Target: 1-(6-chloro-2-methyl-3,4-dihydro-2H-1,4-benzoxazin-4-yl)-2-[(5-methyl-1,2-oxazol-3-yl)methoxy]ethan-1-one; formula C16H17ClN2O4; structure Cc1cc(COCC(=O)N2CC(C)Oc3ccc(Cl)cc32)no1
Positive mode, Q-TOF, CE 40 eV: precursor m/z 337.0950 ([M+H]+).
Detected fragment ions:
Tall (over 30%)	96.045 [C5H6NO+]
Medium (5 to 30%)	126.056 [C6H8NO2+], 196.054 [C10H11ClNO+]
Short (up to 5%)	114.056 [C5H8NO2+], 146.061 [C9H8NO+], 154.006 [C7H5ClNO+], 161.084, 168.021 [C8H7ClNO+], 183.045, 189.079
